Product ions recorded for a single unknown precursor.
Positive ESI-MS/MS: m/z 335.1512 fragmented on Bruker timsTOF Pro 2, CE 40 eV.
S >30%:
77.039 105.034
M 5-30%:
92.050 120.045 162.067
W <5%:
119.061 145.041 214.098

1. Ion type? [M+H]+
2. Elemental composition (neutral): C19H18N4O2
3. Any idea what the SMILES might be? Cc1ccc(-c2nc(C3(NC(=O)c4ccccc4)CCC3)no2)cn1
